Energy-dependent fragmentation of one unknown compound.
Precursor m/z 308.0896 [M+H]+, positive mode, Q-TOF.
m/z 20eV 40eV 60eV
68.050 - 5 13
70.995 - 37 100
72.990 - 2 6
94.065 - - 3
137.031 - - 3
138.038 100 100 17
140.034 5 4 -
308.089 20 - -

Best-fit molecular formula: C14H17N3OS2. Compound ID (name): 2-{[(2-cyclopropyl-1,3-thiazol-4-yl)methyl]sulfanyl}-6-propylpyrimidin-4-ol. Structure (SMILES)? CCCc1cc(O)nc(SCc2csc(C3CC3)n2)n1.
